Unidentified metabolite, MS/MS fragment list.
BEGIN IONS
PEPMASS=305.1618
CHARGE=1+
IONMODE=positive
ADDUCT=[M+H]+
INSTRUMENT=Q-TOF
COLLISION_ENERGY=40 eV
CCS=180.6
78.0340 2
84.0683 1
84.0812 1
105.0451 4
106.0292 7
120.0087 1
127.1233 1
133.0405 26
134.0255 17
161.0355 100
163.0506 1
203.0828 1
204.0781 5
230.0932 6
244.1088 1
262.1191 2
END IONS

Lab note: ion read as [M+H]+, so M = 305.1618 - 1.0073 = 304.1545 Da.
22 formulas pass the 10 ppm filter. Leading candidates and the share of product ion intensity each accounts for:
C10H23F3N4OS +0.2 ppm, 78%
C15H20N4O3 +3.2 ppm, 100%
C12H24ClF3N2O +5.3 ppm, 65%
C10H21ClN8O +6.0 ppm, 79%
C10H18F2N8O -8.7 ppm, 67%
Scoring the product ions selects C15H20N4O3 (mass error +3.2 ppm, RDBE 8).
So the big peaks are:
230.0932 C12H12N3O2+, loss of C3H9NO
204.0781 C10H10N3O2+, loss of C5H11NO
161.0355 C8H5N2O2+, loss of C7H16N2O
133.0405 C7H5N2O+, loss of C8H16N2O2
106.0292 C6H4NO+, loss of C9H17N3O2
105.0451 C6H5N2+, loss of C9H16N2O3
This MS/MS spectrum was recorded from Cc1noc2ncc(C(=O)N3CCN(CC(C)O)CC3)cc12, which has the formula C15H20N4O3.
